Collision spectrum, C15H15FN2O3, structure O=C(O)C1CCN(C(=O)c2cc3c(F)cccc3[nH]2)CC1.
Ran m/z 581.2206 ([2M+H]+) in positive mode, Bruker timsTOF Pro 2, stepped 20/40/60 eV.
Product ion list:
# MZ, Int., assignment
291.1138, 1.00, C15H16FN2O3+
130.0875, 0.26, C6H12NO2+
128.0694, 0.11, C6H10NO2+
156.0690, 0.10, 
112.0758, 0.08, C6H10NO+
130.0905, 0.07, 
156.0648, 0.04, C7H10NO3+
84.0806, 0.03, C5H10N+
CCS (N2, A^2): 221.8
